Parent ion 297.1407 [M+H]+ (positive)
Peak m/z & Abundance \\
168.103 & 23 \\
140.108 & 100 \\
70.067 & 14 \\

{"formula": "C15H18F2N2O2", "fragments": "168.103 C9H14NO2+; 140.108 C8H14NO+; 70.067 C4H8N+", "smiles": "CC(C)C(=O)N1CCCC1C(=O)Nc1ccc(F)cc1F", "name": "N-(2,4-difluorophenyl)-1-(2-methylpropanoyl)pyrrolidine-2-carboxamide", "instrument": "Bruker timsTOF Pro 2", "collision_energy": "stepped 20/40/60 eV", "ccs": "235.5"}
